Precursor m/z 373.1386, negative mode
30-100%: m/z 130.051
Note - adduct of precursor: [M-H]-
Candidate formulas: C17H21F3N2O4 (+1.4 ppm), C16H27N2O4PS (+7.9 ppm), C12H20ClFN10O (-9.4 ppm); 103 CHNOPSFCl formulas within 10 ppm
From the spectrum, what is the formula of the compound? C17H21F3N2O4
Substructure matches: carboxylic acid, urea, benzene ring, morpholine, trifluoromethyl
SMILES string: CC(C)C(NC(=O)N1CCOC(C(=O)O)C1)c1ccc(C(F)(F)F)cc1
Instrument: Bruker timsTOF Pro 2
Energy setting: 40 eV
Collision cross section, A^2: 194.0
